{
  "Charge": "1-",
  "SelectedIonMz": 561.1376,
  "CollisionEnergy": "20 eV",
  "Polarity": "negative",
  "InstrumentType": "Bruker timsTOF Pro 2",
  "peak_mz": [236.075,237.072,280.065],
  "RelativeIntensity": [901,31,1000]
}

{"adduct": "[2M-H]-", "formula": "C13H15NO4S", "fragments": "280.065 C13H14NO4S-; 236.075 C12H14NO2S-", "smiles": "c1(C(=O)N2CCOCC2C2CC2)ccc(C(=O)O)s1"}
